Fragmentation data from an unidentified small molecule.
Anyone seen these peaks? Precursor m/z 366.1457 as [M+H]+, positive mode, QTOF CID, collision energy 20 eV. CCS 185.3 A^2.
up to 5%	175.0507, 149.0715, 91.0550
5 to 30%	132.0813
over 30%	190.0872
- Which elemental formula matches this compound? C20H19N3O4
- Best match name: 6-[3-(2-methoxyphenyl)-1,2,4-oxadiazol-5-yl]-4-methyl-5-phenylmorpholin-3-one
- Best-matching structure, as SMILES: COc1ccccc1-c1noc(C2OCC(=O)N(C)C2c2ccccc2)n1
